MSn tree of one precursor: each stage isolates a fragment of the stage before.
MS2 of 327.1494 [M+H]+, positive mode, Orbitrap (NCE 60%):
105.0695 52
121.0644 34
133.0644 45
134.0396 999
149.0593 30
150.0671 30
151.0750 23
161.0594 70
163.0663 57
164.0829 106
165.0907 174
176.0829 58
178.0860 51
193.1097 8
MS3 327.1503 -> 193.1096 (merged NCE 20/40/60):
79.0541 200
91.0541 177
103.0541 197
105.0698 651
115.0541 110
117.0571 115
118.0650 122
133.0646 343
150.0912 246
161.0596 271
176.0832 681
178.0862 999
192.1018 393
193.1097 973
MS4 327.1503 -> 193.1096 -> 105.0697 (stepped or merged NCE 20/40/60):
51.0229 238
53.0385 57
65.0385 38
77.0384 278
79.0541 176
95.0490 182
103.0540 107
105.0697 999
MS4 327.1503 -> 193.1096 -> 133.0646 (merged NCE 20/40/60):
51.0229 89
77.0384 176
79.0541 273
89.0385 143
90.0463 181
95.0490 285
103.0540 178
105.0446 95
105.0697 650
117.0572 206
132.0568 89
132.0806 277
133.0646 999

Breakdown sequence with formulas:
C19H20FN2O2+ -(C8H5FN)-> C11H15NO2+ -(C3H6NO2)-> C8H9+
C19H20FN2O2+ -(C8H5FN)-> C11H15NO2+ -(C2H6NO)-> C9H9O+
Question: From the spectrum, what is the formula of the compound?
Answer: C19H19FN2O2
Question: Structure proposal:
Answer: COc1cc2c(cc1OC)CN(Cc1ccc(C#N)cc1F)CC2
Question: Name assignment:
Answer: 4-[(6,7-dimethoxy-1,2,3,4-tetrahydroisoquinolin-2-yl)methyl]-3-fluorobenzonitrile
